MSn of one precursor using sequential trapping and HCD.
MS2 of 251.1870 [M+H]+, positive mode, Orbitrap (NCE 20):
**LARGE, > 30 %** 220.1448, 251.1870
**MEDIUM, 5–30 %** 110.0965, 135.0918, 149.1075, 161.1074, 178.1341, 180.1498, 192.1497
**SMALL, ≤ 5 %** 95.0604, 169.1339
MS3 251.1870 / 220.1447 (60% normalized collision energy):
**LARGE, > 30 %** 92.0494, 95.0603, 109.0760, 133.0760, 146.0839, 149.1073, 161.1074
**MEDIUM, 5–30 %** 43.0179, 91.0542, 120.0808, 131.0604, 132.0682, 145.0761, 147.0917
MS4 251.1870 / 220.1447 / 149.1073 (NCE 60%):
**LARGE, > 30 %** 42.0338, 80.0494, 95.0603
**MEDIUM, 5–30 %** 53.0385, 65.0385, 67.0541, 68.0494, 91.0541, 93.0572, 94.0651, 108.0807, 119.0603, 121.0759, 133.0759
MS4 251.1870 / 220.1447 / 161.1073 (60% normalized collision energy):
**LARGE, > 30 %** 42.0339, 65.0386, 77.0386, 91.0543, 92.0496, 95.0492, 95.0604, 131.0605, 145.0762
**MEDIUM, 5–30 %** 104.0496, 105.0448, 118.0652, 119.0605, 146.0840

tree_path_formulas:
C13H23N4O+, minus CH5N gives C12H18N3O+, minus C3H5NO gives C9H13N2+
C13H23N4O+, minus CH5N gives C12H18N3O+, minus C2H5NO gives C10H13N2+
Q: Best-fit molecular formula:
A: C13H22N4O
Q: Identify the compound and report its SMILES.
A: CC(=O)NCC1CCCN(C)C1c1cnn(C)c1
